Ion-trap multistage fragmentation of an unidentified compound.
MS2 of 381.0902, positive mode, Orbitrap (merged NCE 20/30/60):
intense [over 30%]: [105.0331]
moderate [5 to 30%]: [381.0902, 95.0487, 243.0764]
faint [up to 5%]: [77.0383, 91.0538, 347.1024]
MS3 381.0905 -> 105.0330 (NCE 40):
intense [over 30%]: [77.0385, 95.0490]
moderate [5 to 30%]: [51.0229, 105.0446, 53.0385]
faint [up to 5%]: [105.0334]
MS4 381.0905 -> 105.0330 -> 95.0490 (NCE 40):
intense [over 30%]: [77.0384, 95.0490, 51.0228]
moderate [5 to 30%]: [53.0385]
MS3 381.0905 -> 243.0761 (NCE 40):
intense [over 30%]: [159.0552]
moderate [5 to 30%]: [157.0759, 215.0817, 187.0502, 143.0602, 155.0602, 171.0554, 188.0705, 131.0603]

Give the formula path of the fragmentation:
C20H17N2O4S+ -(C13H12N2O3S)-> C7H5O+
1. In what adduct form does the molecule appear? [M+H]+
2. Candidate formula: C20H16N2O4S
3. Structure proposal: c1(C(=O)CSc2nccn(-c3ccc4c(c3)OCCO4)c2=O)ccccc1
